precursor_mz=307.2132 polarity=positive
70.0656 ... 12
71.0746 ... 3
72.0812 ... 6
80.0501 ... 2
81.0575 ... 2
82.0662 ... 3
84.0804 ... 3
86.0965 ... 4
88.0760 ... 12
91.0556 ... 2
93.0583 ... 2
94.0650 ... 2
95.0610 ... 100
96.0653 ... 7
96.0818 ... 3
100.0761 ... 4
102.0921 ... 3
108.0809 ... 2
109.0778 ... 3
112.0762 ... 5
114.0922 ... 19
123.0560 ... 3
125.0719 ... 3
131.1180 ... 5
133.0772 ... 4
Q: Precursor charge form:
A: [M+H]+
Q: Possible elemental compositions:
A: C16H26N4O2 (+1.1 ppm), C13H27FN4O3 (-2.6 ppm), C15H31ClN2O2 (-4.8 ppm), C9H23FN10O (+6.2 ppm); 13 CHNOPSFCl formulas within 10 ppm
Q: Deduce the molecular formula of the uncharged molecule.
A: C16H26N4O2
Q: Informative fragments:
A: 100.0761 = methylene-morpholinium
Q: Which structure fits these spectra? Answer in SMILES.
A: CN1CCOC(CN(CC2CC2)C(=O)Cc2cnn(C)c2)C1
Q: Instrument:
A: Bruker timsTOF Pro 2
Q: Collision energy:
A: 60 eV
Q: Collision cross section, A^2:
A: 170.2
